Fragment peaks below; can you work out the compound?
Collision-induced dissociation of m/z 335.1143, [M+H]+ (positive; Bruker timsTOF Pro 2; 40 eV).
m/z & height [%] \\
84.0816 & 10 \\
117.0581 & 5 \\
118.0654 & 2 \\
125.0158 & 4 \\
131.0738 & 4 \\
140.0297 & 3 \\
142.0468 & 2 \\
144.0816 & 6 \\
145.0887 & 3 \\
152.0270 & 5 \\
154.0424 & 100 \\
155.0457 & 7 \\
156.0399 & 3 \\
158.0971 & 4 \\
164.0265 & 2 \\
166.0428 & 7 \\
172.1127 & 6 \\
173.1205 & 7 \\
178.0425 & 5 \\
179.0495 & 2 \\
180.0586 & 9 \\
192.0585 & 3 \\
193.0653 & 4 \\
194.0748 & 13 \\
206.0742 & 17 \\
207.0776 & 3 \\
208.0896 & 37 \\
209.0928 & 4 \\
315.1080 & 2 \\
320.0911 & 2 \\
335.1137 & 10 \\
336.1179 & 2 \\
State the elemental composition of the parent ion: C15H19ClF3N2O+. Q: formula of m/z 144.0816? C7H11FNO+. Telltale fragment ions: 125.0158 = chlorobenzyl. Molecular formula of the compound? C15H18ClF3N2O. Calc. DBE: 6. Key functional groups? amide; aniline nitrogen; benzene ring; pyrrolidine; trifluoromethyl; aryl chloride. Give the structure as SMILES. Cc1ccc(Cl)cc1N1CCC(CNC(=O)CC(F)(F)F)C1. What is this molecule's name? N-{[1-(5-chloro-2-methylphenyl)pyrrolidin-3-yl]methyl}-3,3,3-trifluoropropanamide.
